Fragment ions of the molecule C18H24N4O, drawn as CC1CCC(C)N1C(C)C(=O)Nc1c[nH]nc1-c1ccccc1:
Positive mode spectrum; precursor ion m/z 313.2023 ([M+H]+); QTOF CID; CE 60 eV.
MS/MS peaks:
strong (>30%): 126.1286 [C8H16N+]
medium (5-30%): 70.0654 [C4H8N+] 83.0857 [C6H11+] 84.0811 [C5H10N+]
weak (<5%): 106.0660 [C7H8N+] 115.0551 104.0499 142.0665 133.0773 [C8H9N2+]
CCS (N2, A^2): 169.1
